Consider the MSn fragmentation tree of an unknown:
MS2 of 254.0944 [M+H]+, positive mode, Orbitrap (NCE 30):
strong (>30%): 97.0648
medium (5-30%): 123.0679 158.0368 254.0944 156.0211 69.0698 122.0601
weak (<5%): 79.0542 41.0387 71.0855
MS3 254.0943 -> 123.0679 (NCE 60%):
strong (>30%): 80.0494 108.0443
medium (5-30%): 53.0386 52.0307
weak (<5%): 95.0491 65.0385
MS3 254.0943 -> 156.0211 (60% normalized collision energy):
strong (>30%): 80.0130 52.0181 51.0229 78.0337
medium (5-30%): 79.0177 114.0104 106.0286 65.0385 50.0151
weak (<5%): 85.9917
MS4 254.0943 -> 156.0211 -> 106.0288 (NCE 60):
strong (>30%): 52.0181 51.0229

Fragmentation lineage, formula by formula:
C13H17ClNO2+ -(C6H8ClO)-> C7H9NO+
C13H17ClNO2+ -(C6H10O)-> C7H7ClNO+ -(CH3Cl)-> C6H4NO+
FORMULA: C13H16ClNO2
SMILES: COc1ccc(NC(=O)C2CC2(C)C)cc1Cl
